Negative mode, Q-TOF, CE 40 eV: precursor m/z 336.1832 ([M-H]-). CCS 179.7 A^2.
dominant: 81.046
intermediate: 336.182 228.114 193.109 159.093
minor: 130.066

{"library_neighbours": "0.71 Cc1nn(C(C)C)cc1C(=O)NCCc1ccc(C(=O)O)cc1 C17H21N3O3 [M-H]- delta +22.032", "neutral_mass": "337.1903", "formula": "C19H23N5O", "fragments": "228.114 C13H14N3O-, 193.109 C9H13N4O-, 159.093 C10H11N2-, 81.046 C4H5N2-", "smiles": "Cc1cnn(C2CN(CC(=O)NCCc3c[nH]c4ccccc34)C2)c1"}
